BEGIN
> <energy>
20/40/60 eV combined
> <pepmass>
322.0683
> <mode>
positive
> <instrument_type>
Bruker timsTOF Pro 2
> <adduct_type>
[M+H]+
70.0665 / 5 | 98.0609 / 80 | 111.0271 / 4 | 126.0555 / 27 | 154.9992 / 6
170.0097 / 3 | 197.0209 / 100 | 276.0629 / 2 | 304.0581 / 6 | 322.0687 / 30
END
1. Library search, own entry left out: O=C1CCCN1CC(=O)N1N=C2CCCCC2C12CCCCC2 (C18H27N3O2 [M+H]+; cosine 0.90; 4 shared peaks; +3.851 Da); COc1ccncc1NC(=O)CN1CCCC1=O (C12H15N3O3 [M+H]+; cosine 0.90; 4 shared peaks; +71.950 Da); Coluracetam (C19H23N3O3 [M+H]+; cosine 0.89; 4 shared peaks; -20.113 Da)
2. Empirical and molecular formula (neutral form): C14H15N3O2S2
3. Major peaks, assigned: 304.0581 C14H14N3OS2+; 197.0209 C8H9N2S2+; 126.0555 C6H8NO2+; 98.0609 C5H8NO+; 70.0665 C4H8N+
4. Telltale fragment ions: 70.0665 = pyrrolinium (proline/pyrrolidine immonium)
5. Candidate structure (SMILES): Cc1ccc(-c2csc(NC(=O)CN3CCCC3=O)n2)s1
6. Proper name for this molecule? N-[4-(5-methylthiophen-2-yl)-1,3-thiazol-2-yl]-2-(2-oxopyrrolidin-1-yl)acetamide
